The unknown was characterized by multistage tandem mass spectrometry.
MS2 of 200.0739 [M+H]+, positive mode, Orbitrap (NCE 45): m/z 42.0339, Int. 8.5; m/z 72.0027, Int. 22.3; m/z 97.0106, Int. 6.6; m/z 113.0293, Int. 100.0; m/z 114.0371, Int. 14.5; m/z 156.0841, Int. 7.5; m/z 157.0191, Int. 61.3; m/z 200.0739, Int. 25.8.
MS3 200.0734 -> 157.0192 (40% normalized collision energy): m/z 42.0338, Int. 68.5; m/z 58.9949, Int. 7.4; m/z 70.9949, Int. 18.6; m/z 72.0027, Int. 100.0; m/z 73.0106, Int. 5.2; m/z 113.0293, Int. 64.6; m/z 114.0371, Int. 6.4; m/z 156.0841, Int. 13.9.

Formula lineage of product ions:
C9H14NO2S+ -(C3H7)-> C6H7NO2S+
formula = C9H13NO2S
smiles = Cc1nc(CC(C)C)c(C(=O)O)s1
